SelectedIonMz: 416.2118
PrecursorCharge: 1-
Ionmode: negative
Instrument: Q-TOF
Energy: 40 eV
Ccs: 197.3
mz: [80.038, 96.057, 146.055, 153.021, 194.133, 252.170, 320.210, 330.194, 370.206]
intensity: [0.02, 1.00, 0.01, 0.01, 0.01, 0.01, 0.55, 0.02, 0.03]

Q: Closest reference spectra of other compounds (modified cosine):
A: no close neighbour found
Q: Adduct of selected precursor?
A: [M+HCOO]-
Q: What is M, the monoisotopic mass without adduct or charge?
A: 371.2133
Q: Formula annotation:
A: C17H27F2N5O2
Q: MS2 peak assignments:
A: 370.206 C17H26F2N5O2-; 320.210 C16H26N5O2-; 96.057 C4H6N3-
Q: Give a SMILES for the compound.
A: O=C(NCc1nccn1C(F)F)NCC1(N2CCOCC2)CCCCC1
